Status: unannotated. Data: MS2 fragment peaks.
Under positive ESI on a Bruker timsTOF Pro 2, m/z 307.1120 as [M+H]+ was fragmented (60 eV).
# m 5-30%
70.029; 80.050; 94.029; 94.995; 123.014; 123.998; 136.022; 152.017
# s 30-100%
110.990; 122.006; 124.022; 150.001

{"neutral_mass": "306.1038", "precursor_ion": "C15H19N2O3S+", "fragments": "150.001 C7H4NOS+; 124.022 C6H6NS+; 122.006 C6H4NS+; 94.029 C5H4NO+; 70.029 C3H4NO+", "formula": "C15H18N2O3S", "rdbe": "8", "groups": "amide, morpholine, furan, thiazole", "name": "4-[2-(furan-2-yl)-1,3-thiazole-5-carbonyl]-2-propylmorpholine", "smiles": "CCCC1CN(C(=O)c2cnc(-c3ccco3)s2)CCO1"}
